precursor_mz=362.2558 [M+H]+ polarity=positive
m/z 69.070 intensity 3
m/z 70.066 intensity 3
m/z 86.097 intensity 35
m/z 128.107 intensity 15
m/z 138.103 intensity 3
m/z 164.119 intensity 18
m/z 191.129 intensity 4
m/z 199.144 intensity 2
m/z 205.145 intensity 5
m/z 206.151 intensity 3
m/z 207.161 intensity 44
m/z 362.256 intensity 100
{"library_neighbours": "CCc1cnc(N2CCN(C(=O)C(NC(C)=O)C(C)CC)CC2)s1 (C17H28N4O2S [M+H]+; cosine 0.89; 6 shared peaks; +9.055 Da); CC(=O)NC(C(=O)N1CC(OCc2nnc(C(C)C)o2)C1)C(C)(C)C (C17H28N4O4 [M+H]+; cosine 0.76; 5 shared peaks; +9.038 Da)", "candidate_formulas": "C19H31N5O2 (+2.1 ppm), C18H36ClN3O2 (-3.0 ppm), C18H35NO6 (+5.8 ppm); 14 CHNOPSFCl formulas within 10 ppm", "formula": "C19H31N5O2", "fragments": "207.161 C11H19N4+; 164.119 C9H14N3+; 86.097 C5H12N+", "smiles": "CCC(C)C(NC(C)=O)C(=O)N1CCn2c(C3CCCC3)nnc2C1C", "instrument": "Bruker timsTOF Pro 2", "collision_energy": "20/40/60 eV combined", "ccs": "189.2"}
